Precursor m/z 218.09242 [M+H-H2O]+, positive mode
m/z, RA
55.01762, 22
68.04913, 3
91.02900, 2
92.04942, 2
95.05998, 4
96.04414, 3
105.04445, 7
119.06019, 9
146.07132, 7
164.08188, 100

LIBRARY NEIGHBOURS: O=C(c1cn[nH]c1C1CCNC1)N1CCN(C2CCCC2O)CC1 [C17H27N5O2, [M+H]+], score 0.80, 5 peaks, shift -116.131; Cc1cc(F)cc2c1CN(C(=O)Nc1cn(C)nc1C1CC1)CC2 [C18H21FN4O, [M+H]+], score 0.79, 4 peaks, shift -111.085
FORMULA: C11H13N3O3
FRAGMENTS: 164.08188 C8H10N3O+, 146.07132 C8H8N3+, 55.01762 C3H3O+
SMILES: O=c1cc(C)c2cn(C)nc2n1CCC(=O)O
INSTRUMENT: Orbitrap ID-X
COLLISION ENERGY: 60% (normalized)
